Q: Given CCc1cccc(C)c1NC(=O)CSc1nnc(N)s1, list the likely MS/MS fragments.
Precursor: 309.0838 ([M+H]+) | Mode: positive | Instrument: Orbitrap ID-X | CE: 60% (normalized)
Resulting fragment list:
43.029 = 19 / 55.029 = 48 / 57.070 = 2 / 59.990 = 8 "CH2NS+" / 70.040 = 55 / 98.035 = 100 / 102.012 = 7 "C2H4N3S+" / 120.080 = 4 "C8H10N+" / 131.073 = 2 "C9H9N+" / 133.982 = 3 / 134.096 = 2 "C9H12N+" / 144.081 = 5 "C10H10N+" / 145.984 = 13 "C3H4N3S2+" / 146.096 = 6 "C10H12N+" / 157.088 = 3 "C11H11N+" / 158.096 = 3 "C11H12N+" / 173.979 = 8 "C4H4N3OS2+" / 174.091 = 10 "C11H12NO+"
